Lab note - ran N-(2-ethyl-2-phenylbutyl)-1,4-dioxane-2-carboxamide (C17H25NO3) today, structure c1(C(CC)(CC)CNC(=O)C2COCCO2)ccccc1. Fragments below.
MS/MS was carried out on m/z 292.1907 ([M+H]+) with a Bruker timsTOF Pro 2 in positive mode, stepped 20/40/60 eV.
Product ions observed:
Tall (above 30% of base peak) at m/z 91.0553 105.0710 292.1916.
Medium (5-30%) at m/z 87.0453 119.0865 132.0666.
Short (below 5%) at m/z 77.0396 79.0555 103.0553 161.1335 214.1444.
